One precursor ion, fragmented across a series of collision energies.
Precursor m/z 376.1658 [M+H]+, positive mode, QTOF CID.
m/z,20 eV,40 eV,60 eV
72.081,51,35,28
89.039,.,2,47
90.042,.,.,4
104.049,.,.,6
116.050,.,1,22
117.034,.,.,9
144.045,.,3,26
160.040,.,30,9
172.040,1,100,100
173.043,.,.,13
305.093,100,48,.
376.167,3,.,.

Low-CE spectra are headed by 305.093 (C18H13N2O3+); high-CE spectra are headed by 172.040 (C10H6NO2+).
Peak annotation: 305.093 C18H13N2O3+, 172.040 C10H6NO2+, 160.040 C9H6NO2+, 144.045 C9H6NO+, 116.050 C8H6N+, 89.039 C7H5+, 72.081 C4H10N+. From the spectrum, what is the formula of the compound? C22H21N3O3. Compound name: N-[3-methyl-2-(pyrrolidine-1-carbonyl)phenyl]-4-(1,3-oxazol-5-yl)benzamide. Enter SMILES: Cc1cccc(NC(=O)c2ccc(-c3cnco3)cc2)c1C(=O)N1CCCC1.
